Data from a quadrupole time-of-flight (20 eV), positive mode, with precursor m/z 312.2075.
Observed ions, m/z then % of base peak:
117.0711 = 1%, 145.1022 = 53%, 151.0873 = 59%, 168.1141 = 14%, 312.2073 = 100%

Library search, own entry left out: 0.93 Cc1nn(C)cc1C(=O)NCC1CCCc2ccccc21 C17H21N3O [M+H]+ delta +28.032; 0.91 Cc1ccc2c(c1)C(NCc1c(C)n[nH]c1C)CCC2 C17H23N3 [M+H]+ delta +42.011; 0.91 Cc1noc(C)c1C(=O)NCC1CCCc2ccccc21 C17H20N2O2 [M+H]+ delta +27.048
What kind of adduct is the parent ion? [M+H]+
Theoretical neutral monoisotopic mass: 311.1998
Neutral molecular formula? C19H25N3O
Deduced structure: CC(C)c1cc(C(=O)NCC2CCCc3ccccc32)nn1C
